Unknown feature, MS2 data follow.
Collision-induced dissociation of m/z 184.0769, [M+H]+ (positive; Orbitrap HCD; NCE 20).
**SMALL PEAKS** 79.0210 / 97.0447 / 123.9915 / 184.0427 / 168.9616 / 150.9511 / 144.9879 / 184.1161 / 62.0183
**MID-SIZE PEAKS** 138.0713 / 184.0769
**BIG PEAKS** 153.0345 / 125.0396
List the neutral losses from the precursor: CH5N (methylamine) to 153.0345; CH2O2 (formic acid (or H2O + CO)) to 138.0713
Which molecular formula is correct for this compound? C9H10FNO2
Structure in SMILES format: CNC(C(=O)O)c1ccc(F)cc1
